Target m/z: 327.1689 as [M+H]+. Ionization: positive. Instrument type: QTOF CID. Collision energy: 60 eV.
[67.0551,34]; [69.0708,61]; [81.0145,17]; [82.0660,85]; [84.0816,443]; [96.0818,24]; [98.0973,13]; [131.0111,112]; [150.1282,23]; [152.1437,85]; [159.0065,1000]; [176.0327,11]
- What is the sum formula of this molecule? C17H21F3N2O
- State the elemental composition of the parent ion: C17H22F3N2O+
- Any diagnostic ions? 84.0816 = tetrahydropyridinium (piperidine type)
- Tentative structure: O=C(NC1CCN(C2CCCC2)CC1)c1ccc(F)c(F)c1F
